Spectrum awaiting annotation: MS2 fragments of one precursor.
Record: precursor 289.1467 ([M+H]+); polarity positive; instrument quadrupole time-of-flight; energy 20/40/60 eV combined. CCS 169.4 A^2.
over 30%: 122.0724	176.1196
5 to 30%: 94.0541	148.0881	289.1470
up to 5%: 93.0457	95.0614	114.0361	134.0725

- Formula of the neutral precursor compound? C15H17FN4O
- Can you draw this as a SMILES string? Fc1cccnc1OC1CCN(c2cc(C)ncn2)CC1
